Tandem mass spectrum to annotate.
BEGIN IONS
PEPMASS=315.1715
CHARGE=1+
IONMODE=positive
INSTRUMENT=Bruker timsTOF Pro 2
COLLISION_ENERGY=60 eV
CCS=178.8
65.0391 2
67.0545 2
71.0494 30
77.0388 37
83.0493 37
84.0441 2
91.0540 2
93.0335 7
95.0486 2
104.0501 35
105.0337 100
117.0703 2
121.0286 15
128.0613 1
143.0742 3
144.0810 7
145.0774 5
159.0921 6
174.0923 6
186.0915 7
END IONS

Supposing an [M+H]+ ion, M works out to 315.1715 - 1.0073 = 314.1642 Da.
Of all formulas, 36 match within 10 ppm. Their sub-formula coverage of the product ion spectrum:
C18H22N2O3 +3.8 ppm, 100%
C12H23N6O2P +7.0 ppm, 100%
C11H19FN8O2 +8.7 ppm, 100%
Parsimony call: C18H22N2O3 (+3.8 ppm, RDBE 9) beats C12H23N6O2P, which covers the fragments equally but needs more heteroatom kinds.
Candidate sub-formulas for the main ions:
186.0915 C12H12NO+, loss of C6H11NO2
174.0923 C11H12NO+, loss of C7H11NO2
159.0921 C10H11N2+, loss of C8H12O3
145.0774 C9H9N2+, loss of C9H14O3
144.0810 C10H10N+, loss of C8H13NO3
93.0335 C6H5O+, loss of C12H18N2O2
83.0493 C5H7O+, loss of C13H16N2O2
77.0388 C6H5+, loss of C12H18N2O3; phenyl
71.0494 C4H7O+, loss of C14H16N2O2
Fragment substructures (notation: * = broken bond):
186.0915 *CCc1nc(-c2ccccc2)oc1C
174.0923 *Cc1nc(-c2ccccc2)oc1C
83.0493 *CC1CCCO1
77.0388 *c1ccccc1
Final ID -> c1cccc(-c2nc(CCNC(=O)CC3CCCO3)c(C)o2)c1 | C18H22N2O3
